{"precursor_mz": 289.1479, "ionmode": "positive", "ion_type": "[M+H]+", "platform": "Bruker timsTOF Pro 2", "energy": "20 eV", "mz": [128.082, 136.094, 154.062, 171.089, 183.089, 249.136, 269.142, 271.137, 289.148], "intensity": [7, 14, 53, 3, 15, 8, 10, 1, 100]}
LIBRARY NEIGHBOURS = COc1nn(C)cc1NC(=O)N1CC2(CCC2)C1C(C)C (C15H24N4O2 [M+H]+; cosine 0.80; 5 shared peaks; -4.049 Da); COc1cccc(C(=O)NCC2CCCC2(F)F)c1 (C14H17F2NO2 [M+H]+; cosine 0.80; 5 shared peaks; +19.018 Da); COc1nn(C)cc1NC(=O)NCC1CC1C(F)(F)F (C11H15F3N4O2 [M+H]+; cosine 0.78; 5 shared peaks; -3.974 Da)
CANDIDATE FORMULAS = C13H22FN2O2P (+1.1 ppm), C12H18F2N4O2 (+2.9 ppm), C11H23ClF2N2O2 (-3.4 ppm), C17H21ClN2 (+4.5 ppm), C11H22F2O6 (+7.6 ppm); 20 CHNOPSFCl formulas within 10 ppm
FORMULA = C12H18F2N4O2
FRAGMENTS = 183.089 C7H11N4O2+; 154.062 C6H8N3O2+; 136.094 C6H12F2N+
SMILES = C(=O)(NCC1CCCC1(F)F)Nc1cc(OC)n(C)n1
NAME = 1-[(2,2-difluorocyclopentyl)methyl]-3-(5-methoxy-1-methyl-1H-pyrazol-3-yl)urea
